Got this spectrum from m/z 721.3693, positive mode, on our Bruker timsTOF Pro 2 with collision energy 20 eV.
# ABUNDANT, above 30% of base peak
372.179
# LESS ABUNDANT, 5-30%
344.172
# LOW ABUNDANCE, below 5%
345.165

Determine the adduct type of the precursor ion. [2M+Na]+
Q: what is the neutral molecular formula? C20H23N5O
Groups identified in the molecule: amide; benzene ring
Which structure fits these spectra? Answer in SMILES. Cc1ccc(C)c(N(C(=O)Cc2ccc(-n3cnnn3)cc2)C(C)C)c1
Name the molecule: N-(2,5-dimethylphenyl)-N-(propan-2-yl)-2-[4-(1H-1,2,3,4-tetrazol-1-yl)phenyl]acetamide
